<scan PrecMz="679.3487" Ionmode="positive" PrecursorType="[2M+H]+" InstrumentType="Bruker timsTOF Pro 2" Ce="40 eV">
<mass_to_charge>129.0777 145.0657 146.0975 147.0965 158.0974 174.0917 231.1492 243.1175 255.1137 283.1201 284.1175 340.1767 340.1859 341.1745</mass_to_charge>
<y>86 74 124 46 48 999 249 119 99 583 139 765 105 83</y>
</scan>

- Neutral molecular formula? C18H21N5O2
- What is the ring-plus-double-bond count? 11
- Best-matching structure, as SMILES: Cc1n[nH]nc1C(=O)N(Cc1ccc(C(=O)NC2CC2)cc1)C1CC1
